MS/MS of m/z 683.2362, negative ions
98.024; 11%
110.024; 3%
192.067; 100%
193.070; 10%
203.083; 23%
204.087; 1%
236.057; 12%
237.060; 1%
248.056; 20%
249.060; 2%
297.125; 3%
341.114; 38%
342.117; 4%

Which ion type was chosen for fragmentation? [2M-H]-
Monoisotopic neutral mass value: 342.1216
Deduce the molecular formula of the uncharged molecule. C18H18N2O5
Elucidated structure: Cc1cc(CNC(=O)C2CC(=O)N(c3ccccc3)C2)oc1C(=O)O
Which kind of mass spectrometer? Bruker timsTOF Pro 2
Collision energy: 40 eV
Collision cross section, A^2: 259.7
